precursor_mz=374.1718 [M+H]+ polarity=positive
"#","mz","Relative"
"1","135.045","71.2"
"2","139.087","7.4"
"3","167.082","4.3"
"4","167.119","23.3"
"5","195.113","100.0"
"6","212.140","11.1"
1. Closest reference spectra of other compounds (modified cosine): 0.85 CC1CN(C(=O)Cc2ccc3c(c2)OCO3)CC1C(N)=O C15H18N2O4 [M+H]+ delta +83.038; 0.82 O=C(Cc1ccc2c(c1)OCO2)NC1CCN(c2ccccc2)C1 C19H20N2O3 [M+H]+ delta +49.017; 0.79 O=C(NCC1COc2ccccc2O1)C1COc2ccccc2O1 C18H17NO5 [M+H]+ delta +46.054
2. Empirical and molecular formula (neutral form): C19H23N3O5
3. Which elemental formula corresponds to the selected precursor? C19H24N3O5+
4. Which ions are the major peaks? 212.140 C10H18N3O2+; 195.113 C10H15N2O2+; 167.119 C9H15N2O+; 139.087 C7H11N2O+; 135.045 C8H7O2+
5. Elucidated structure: O=C(Cc1ccc2c(c1)OCO2)NCCCN1C(=O)NC2(CCCC2)C1=O
6. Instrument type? Bruker timsTOF Pro 2
7. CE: 40 eV
8. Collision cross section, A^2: 194.5
